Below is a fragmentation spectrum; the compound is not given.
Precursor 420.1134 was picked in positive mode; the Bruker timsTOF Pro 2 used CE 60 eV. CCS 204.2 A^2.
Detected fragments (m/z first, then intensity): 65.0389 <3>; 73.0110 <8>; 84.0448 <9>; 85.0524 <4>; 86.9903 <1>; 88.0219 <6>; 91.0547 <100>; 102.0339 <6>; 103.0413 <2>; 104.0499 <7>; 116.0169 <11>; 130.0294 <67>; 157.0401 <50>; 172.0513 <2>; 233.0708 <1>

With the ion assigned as [M+H]+, the free molecule has mass 420.1134 - 1.0073 = 419.1061.
Formula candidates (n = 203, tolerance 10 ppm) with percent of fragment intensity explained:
C16H20F3N5OS2 0.0 ppm, 100%
C15H23Cl2N7OS -0.1 ppm, 100%
C21H17N5O3S +2.2 ppm, 100%
Parsimony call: C21H17N5O3S (+2.2 ppm, RDBE 16) beats C16H20F3N5OS2, which covers the fragments equally but needs more heteroatom kinds.
Breaking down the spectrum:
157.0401 C9H5N2O+, loss of C12H13N3O2S
130.0294 C8H4NO+, loss of C13H14N4O2S
116.0169 C4H6NOS+, loss of C17H12N4O2
91.0547 C7H7+, loss of C14H11N5O3S; benzyl/tropylium
88.0219 C3H6NS+, loss of C18H12N4O3
84.0448 C4H6NO+, loss of C17H12N4O2S
73.0110 C3H5S+, loss of C18H13N5O3
Conclusion: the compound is O=C1NCCC1Sc1nnc(-c2nn(Cc3ccccc3)c(=O)c3ccccc23)o1, formula C21H17N5O3S.
